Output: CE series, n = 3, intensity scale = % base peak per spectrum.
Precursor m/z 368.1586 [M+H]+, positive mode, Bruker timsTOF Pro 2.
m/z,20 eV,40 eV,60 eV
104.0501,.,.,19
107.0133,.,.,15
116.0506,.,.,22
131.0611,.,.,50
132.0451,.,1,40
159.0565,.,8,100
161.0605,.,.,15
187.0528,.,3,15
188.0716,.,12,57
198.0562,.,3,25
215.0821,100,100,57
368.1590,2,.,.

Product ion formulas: 215.0821 C12H11N2O2+, 198.0562 C12H8NO2+, 107.0133 C6H3O2+. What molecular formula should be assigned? C18H20F3N3O2. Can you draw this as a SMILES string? FC(F)(F)C1CCCN(Cc2c[nH]nc2-c2ccc3c(c2)OCCO3)C1.
